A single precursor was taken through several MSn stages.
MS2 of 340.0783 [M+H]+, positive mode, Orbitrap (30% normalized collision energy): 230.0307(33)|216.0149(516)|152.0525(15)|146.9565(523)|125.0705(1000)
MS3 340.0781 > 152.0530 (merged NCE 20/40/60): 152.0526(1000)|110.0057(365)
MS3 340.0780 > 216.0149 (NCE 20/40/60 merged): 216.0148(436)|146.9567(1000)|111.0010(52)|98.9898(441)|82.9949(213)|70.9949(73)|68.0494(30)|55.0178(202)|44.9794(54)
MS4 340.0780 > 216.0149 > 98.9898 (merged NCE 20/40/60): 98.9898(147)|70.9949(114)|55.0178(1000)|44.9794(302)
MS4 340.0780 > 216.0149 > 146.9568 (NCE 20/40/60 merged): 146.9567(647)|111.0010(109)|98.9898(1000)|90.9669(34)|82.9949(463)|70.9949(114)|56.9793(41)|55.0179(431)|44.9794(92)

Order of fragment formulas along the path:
C14H18N3O3S2+ -(C6H8N2O)-> C8H10NO2S2+ -(C4H7N)-> C4H3O2S2+
Formula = C14H17N3O3S2
Smiles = c1(C)cc(C)nc(OC2CCN(S(=O)(=O)c3cccs3)C2)n1
